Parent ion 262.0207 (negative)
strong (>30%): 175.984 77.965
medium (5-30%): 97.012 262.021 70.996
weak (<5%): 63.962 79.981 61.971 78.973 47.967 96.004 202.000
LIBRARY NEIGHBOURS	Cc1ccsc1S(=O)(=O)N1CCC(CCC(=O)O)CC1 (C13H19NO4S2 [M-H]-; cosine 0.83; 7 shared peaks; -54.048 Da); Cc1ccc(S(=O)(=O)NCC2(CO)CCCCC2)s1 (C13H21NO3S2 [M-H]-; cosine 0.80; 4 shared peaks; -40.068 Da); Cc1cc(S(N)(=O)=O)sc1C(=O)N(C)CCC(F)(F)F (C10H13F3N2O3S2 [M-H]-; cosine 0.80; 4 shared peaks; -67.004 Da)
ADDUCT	[M-H]-
CANDIDATE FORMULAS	C11H12Cl2FNO (-0.1 ppm), C9H13NO4S2 (-2.4 ppm), C8H8F2N3O3P (+3.2 ppm); 16 CHNOPSFCl formulas within 5 ppm
FORMULA	C9H13NO4S2
FRAGMENTS	175.984 C5H6NO2S2-, 97.012 C5H5S-, 77.965 NO2S-
SMILES	Cc1ccsc1S(=O)(=O)NC(C)CC(=O)O
INSTRUMENT	Orbitrap ID-X, MSn scans merged into one pseudo-MS2
COLLISION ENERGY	NCE 20/30/40/60 merged
